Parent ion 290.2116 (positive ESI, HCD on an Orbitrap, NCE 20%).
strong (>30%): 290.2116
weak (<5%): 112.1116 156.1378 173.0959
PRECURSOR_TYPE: [M+H]+. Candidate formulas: C18H27NO2 (+0.5 ppm), C11H27N7S (-1.9 ppm), C15H28FNO3 (-3.5 ppm), C13H28ClN5 (+3.5 ppm). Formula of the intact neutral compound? C18H27NO2. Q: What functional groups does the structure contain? alcohol, tertiary amine, benzene ring, piperidine. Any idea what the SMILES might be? CC1CCCN(CC(O)COc2ccc3c(c2)CCC3)C1.
